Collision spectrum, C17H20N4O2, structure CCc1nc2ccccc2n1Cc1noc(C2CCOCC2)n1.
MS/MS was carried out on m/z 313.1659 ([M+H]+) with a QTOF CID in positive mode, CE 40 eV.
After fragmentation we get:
Mass & rel. int. & Ion \\
131.0613 & 0.08 & C8H7N2+ \\
145.0767 & 0.61 & C9H9N2+ \\
147.0924 & 0.11 & C9H11N2+ \\
157.0763 & 0.08 & C10H9N2+ \\
158.0791 & 0.14 &  \\
159.0925 & 1.00 & C10H11N2+ \\
184.0882 & 0.08 &  \\
186.1035 & 0.67 &  \\
201.1145 & 0.13 & C11H13N4+ \\
202.0991 & 0.29 &  \\
313.1671 & 0.99 & C17H21N4O2+ \\
CCS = 177.8
